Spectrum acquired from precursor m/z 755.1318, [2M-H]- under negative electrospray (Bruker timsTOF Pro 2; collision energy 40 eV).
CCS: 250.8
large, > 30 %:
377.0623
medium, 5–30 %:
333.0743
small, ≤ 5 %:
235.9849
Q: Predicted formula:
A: C14H16F2N2O6S
Q: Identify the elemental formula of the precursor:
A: C28H31F4N4O12S2-
